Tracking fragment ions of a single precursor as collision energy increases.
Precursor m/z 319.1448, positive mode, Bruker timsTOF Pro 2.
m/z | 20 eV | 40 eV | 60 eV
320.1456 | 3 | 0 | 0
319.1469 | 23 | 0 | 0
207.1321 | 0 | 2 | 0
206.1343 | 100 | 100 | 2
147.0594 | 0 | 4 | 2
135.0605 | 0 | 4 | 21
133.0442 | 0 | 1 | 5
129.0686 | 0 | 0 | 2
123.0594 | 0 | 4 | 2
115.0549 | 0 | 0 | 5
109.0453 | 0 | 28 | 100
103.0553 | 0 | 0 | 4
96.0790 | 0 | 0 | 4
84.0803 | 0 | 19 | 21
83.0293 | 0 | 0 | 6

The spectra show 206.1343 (C13H17FN+) as the strongest signal at low energy, with 109.0453 (C7H6F+) taking its place at high energy.
{"adduct": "[M+H]+", "fragments": "206.1343 C13H17FN+, 135.0605 C9H8F+, 109.0453 C7H6F+, 84.0803 C5H10N+", "formula": "C17H19FN2O3", "smiles": "O=C(O)c1coc(CN2CCCCC2Cc2ccccc2F)n1"}
